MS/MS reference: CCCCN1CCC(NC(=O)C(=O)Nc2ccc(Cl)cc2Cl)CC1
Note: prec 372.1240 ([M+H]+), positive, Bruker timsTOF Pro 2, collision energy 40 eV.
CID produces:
# high (> 30 %)
98.0971,140.1443,183.1499
# mid (5–30 %)
84.0812,138.1286
# low (≤ 5 %)
70.0654,86.0966,96.0814,112.1128,127.0872,155.1183,372.1232
Ion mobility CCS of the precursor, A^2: 192.2
